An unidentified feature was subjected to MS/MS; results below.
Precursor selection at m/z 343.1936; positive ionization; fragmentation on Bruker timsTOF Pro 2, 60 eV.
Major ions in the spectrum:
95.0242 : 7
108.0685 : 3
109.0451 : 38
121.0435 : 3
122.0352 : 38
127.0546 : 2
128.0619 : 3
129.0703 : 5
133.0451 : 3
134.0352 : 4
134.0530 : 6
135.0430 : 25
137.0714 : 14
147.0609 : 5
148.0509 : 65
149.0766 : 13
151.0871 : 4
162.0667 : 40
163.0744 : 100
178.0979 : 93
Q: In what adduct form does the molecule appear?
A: [M+H]+
Q: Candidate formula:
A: C19H23FN4O
Q: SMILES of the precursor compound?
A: c1cc(F)cc(C2CCCN2C(=O)Nc2cnc(C(C)(C)C)nc2)c1
